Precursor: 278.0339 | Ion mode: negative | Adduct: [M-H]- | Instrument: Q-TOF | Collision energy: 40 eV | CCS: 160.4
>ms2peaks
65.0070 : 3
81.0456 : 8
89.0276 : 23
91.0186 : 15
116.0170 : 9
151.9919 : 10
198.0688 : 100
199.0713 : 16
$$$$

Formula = C12H10ClN3O3
Smiles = O=C(Nc1cc(Cl)cc(C(=O)O)c1)c1ccnn1C
